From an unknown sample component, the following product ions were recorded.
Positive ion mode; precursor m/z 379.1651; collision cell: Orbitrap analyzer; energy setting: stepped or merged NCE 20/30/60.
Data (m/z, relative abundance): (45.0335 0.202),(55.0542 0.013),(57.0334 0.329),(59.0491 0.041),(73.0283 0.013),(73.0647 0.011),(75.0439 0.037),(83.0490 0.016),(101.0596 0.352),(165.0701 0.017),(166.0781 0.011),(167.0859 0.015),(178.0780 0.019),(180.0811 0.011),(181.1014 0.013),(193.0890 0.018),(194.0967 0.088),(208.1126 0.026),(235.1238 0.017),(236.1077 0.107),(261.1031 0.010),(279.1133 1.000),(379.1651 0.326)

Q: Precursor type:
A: [M+H]+
Q: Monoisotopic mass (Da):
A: 378.1580
Q: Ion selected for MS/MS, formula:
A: C22H23N2O4+
Q: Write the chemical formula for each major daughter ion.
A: 279.1133 C17H15N2O2+; 101.0596 C5H9O2+; 75.0439 C3H7O2+; 59.0491 C3H7O+; 57.0334 C3H5O+; 45.0335 C2H5O+
Q: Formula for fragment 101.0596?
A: C5H9O2+
Q: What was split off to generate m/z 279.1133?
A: C5H8O2
Q: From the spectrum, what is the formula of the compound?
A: C22H22N2O4
Q: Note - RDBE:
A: 13
Q: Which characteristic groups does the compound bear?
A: benzene ring, pyrimidine, alkyne
Q: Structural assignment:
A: O=c1nc(OCC2COCCO2)cc2n1CCc1cc(C#CC3CC3)ccc1-2
